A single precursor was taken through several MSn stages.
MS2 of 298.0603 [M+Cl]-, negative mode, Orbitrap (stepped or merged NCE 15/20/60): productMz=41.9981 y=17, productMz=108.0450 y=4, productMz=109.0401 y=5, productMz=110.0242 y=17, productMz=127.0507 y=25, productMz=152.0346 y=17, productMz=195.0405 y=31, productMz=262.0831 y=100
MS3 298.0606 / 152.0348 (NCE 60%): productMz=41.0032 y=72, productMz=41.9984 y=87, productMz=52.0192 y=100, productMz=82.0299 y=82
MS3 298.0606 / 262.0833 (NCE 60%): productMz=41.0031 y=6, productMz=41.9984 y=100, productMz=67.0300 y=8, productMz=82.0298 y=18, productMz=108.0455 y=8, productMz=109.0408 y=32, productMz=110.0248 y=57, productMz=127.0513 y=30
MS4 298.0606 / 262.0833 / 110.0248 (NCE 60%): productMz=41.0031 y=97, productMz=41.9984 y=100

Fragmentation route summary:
C12H13ClN3O4-, minus ClH gives C12H12N3O4-, minus C7H8N2O2 gives C5H4NO2-
FORMULA	C12H13N3O4
SMILES	c1(C2CC2)nocc1C(=O)NC1CCC(=O)NC1=O
